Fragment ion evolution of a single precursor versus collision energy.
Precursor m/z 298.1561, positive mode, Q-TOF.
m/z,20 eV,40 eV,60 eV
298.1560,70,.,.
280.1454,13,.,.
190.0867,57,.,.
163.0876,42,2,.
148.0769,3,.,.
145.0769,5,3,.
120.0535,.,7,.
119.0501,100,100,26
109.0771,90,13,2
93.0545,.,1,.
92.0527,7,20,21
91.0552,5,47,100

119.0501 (C8H7O+) is most intense at low collision energy but is overtaken by 91.0552 (C7H7+) at high collision energy.
Name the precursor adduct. [M+H]+
Peak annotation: 280.1454 C17H18N3O+, 190.0867 C11H12NO2+, 163.0876 C9H11N2O+, 119.0501 C8H7O+, 109.0771 C6H9N2+, 91.0552 C7H7+
Q: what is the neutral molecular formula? C17H19N3O2
Give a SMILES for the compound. Cc1ccccc1C(=O)NCCC(=O)NCc1ccccn1
